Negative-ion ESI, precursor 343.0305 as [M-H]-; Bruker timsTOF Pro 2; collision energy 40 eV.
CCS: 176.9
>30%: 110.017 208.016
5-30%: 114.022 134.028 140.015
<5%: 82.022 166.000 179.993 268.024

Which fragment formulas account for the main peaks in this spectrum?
140.015 C6H3FNO2-
Which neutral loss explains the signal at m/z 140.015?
C9H5N3OS
Formula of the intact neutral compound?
C15H9FN4O3S
Which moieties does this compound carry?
amide, nitro, benzene ring, aryl fluoride
Substance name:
4-fluoro-2-nitro-N-(5-phenyl-1,3,4-thiadiazol-2-yl)benzamide
Canonical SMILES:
O=C(Nc1nnc(-c2ccccc2)s1)c1ccc(F)cc1[N+](=O)[O-]
